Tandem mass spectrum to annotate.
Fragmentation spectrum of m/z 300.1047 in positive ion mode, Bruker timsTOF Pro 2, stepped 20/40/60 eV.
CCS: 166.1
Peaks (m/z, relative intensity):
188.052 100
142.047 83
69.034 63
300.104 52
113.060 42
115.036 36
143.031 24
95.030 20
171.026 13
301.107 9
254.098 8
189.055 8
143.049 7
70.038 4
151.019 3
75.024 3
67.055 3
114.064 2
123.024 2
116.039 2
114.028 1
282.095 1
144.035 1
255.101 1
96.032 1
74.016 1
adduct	[M+H]+
formula	C14H15F2NO4
name	2-(2,5-difluorophenyl)-2-[2-(oxolan-3-yl)acetamido]acetic acid
smiles	c1(F)ccc(F)cc1C(NC(=O)CC1CCOC1)C(=O)O
